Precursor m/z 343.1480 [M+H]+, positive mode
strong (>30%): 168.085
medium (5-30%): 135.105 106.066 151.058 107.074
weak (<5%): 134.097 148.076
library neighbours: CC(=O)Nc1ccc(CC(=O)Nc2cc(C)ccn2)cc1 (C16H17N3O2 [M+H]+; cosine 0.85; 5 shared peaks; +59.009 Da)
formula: C19H22N2O2S
precursor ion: C19H23N2O2S+
fragments: 168.085 C9H14NS+, 151.058 C9H11S+, 106.066 C7H8N+
rdbe: 10
smiles: CC(=O)Nc1ccc(CC(=O)Nc2sc3c(c2C)CCCC3)cc1
name: 2-(4-acetamidophenyl)-N-(3-methyl-4,5,6,7-tetrahydro-1-benzothiophen-2-yl)acetamide
instrument: Bruker timsTOF Pro 2
collision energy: 40 eV
ccs: 183.2
